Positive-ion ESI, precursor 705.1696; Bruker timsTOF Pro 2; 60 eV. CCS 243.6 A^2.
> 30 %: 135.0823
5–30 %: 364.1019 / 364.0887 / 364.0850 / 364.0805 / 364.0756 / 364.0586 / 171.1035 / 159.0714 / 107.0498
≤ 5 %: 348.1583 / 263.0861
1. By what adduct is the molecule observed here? [2M+Na]+
2. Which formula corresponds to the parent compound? C16H17F2NO3S
3. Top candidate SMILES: CCOc1ccc(CN(C)S(=O)(=O)c2c(F)cccc2F)cc1
